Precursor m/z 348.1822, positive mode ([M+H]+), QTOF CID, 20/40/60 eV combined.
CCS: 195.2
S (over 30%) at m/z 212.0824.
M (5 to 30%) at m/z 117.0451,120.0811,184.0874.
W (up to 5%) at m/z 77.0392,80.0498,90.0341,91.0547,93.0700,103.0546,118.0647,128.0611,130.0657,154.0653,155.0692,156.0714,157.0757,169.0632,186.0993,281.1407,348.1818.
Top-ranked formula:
C20H21N5O
Can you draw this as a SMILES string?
O=C(c1ccc(-c2nc(C3CC3)n[nH]2)cc1)N1CCCC1c1ccc[nH]1
